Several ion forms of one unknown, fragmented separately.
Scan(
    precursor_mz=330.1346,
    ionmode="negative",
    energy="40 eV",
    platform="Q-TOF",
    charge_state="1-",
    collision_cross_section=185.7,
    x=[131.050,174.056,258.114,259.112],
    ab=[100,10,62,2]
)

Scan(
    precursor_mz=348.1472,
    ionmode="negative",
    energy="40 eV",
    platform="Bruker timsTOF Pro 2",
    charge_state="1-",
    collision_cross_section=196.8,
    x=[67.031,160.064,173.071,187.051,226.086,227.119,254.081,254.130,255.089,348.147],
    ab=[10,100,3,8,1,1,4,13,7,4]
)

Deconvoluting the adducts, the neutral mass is 349.1524 from 330.1346 as [M-H-H2O]-; 349.1545 from 348.1472 as [M-H]-.
{"formula": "C19H19N5O2", "fragments": "from the [M-H-H2O]- precursor, 131.050 C9H7O-", "smiles": "N#CCC1(CN2C(=O)CCc3cc(NC(=O)c4cn[nH]c4)ccc32)CC1"}
